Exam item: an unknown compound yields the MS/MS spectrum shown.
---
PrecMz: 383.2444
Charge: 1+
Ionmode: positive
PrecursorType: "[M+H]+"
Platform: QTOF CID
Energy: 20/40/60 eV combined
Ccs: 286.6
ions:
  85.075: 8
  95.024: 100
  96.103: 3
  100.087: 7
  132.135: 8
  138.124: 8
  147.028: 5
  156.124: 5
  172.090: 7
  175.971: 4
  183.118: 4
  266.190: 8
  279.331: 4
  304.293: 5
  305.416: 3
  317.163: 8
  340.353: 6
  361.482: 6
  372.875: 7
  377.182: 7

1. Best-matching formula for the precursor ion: C22H31N4O2+
2. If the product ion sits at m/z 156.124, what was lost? C14H15N2O
3. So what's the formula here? C22H30N4O2
4. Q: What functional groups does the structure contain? amide; benzene ring; piperidine; pyrazole
5. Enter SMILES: CC(C)(C)n1nccc1C(=O)NC(Cc1ccccc1)C(=O)N1CCCCC1
